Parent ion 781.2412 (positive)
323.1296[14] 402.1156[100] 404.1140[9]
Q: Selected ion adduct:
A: [2M+Na]+
Q: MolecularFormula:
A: C19H22FNO4S
Q: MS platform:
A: Bruker timsTOF Pro 2
Q: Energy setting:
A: stepped 20/40/60 eV
Q: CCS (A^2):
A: 271.1
